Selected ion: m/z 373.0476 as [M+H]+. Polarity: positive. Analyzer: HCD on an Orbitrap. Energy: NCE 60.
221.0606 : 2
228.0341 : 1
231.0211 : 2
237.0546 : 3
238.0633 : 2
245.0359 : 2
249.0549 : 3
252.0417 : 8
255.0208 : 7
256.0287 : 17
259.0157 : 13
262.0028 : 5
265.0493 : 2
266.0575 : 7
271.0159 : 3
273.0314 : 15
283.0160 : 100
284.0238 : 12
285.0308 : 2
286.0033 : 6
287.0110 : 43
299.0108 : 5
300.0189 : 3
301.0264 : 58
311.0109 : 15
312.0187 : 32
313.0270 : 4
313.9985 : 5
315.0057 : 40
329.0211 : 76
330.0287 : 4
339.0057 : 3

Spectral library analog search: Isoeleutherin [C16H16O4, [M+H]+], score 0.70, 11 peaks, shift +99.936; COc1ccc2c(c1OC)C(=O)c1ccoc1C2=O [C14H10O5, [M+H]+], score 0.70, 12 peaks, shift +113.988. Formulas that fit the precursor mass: C19H13ClO6 (+0.7 ppm), C14H16ClF3O4S (-1.8 ppm), C13H22ClO4PS2 (+4.7 ppm); 103 CHNOPSFCl formulas within 5 ppm. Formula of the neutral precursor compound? C19H13ClO6. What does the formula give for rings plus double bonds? 13. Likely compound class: Organoheterocyclic compounds > Benzopyrans > 1-benzopyrans. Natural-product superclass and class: Polyketides / Xanthones. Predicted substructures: methoxy, benzene ring, aryl chloride. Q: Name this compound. Austocystin A. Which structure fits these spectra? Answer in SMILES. O=c1c2c(OC)c(Cl)ccc2oc2cc3c(c(OC)c12)C1C=COC1O3. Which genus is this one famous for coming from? Aspergillus.
